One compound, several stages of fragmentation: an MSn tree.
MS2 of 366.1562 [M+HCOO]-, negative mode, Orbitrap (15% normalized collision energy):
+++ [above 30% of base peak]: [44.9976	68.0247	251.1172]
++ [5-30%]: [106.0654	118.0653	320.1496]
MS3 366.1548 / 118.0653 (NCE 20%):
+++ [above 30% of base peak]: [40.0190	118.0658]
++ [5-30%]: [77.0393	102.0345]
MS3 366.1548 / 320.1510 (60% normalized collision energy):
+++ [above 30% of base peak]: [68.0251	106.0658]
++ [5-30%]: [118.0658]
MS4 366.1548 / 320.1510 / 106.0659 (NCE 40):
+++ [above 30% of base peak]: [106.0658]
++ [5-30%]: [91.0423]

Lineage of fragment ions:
C19H20N5O3-, minus C11H12N4O3 gives C8H8N-
C19H20N5O3-, minus CH2O2 gives C18H18N5O-, minus C11H10N4O gives C7H8N-
formula	C18H19N5O
smiles	c1ccc(C)cc1NC(=O)NC(Cn1nccn1)c1ccccc1
